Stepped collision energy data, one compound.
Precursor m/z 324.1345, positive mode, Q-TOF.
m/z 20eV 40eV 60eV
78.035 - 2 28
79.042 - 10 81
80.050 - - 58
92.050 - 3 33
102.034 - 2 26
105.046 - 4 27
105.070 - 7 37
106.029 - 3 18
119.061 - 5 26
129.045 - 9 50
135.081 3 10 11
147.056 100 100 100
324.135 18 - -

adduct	[M+H]+
formula	C18H17N3O3
smiles	COc1ccccc1C(C)NC(=O)c1cc(-c2cccnc2)on1
